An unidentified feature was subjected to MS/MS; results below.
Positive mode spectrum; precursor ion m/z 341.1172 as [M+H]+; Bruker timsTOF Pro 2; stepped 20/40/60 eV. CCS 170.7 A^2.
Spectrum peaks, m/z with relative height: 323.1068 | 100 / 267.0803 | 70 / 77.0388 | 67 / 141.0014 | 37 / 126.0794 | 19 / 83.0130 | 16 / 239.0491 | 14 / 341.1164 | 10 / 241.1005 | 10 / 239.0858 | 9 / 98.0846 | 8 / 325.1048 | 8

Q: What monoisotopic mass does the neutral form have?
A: 340.1093
Q: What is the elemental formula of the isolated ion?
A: C15H21N2O5S+
Q: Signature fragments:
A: 77.0388 = phenyl
Q: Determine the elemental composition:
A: C15H20N2O5S
Q: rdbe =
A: 7
Q: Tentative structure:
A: CC(C(=O)O)C(=O)N1CCCN(S(=O)(=O)c2ccccc2)CC1
